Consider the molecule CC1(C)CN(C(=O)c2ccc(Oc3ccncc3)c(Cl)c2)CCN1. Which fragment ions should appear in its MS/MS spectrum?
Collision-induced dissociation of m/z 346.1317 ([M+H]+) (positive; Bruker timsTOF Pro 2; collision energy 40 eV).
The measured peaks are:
91.054 [10]; 204.022 [20] = C11H7ClNO+; 205.029 [21]; 206.026 [12]; 232.016 [64] = C12H7ClNO2+; 261.042 [17] = C13H10ClN2O2+; 275.058 [26] = C14H12ClN2O2+; 329.105 [27] = C18H18ClN2O2+; 346.132 [100] = C18H21ClN3O2+
Ion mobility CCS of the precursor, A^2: 190.0
